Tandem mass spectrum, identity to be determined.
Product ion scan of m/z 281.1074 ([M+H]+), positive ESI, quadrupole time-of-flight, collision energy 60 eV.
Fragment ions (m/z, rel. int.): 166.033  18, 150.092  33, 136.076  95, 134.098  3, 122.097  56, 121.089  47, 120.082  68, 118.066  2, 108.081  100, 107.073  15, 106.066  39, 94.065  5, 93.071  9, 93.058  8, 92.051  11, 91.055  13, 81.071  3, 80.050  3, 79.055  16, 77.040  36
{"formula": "C12H16N4O2S", "groups": "methoxy, thioether, pyridine", "smiles": "COc1c(C)cnc(CSc2n[nH]c(=O)n2C)c1C"}
